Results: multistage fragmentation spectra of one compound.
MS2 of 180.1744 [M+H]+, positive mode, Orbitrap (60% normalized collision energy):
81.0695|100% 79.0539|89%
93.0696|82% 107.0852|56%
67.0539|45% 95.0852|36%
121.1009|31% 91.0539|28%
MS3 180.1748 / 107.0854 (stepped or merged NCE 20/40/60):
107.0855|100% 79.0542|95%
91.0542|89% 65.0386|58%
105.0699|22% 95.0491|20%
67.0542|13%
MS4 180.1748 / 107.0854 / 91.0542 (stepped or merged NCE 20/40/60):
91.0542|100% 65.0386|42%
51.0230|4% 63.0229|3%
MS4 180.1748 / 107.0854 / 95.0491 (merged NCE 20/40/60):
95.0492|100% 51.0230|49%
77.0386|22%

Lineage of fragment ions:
C12H22N+, minus C4H11N gives C8H11+, minus CH4 gives C7H7+
- Elemental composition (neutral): C12H21N
- Translate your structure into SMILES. CC(N)C12CC3CC(CC(C3)C1)C2
- Best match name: rimantadine
